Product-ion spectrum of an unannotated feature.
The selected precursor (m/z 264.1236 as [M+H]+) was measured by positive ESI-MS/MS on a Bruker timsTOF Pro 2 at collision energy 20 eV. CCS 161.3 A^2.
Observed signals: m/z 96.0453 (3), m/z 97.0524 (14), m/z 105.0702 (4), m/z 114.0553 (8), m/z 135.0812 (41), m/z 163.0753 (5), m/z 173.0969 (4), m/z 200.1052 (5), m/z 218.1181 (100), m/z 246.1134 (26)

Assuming [M+H]+, subtracting the adduct gives 264.1236 - 1.0073 = 263.1163 Da for the neutral.
Note: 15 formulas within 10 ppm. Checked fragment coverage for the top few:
C14H17NO4 +2.1 ppm, 99%
C12H19F2NOS +3.0 ppm, 43%
C9H18ClN5O2 +5.4 ppm, 62%
C8H18N5O3P +6.1 ppm, 38%
C7H14FN7O3 +8.0 ppm, 36%
best_formula=C14H17NO4 ppm_error=+2.1 rdbe=7
Fragment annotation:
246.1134 C14H16NO3+, loss of water (H2O)
218.1181 C13H16NO2+, loss of formic acid (or H2O + CO) (CH2O2)
163.0753 C10H11O2+, loss of C4H7NO2
135.0812 C9H11O+, loss of C5H7NO3
114.0553 C5H8NO2+, loss of C9H10O2
105.0702 C8H9+, loss of C6H9NO4
97.0524 C5H7NO+, loss of C9H11O3
Which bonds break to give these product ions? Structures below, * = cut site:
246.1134 *C(=O)C1(NC(=O)COc2cc(C)ccc2C)CC1
218.1181 *C1(NC(=O)COc2cc(C)ccc2C)CC1
163.0753 *C(=O)COc1cc(C)ccc1C
135.0812 *COc1cc(C)ccc1C
All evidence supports C14H17NO4 with the connectivity c1(C)ccc(C)cc1OCC(=O)NC1(C(=O)O)CC1.
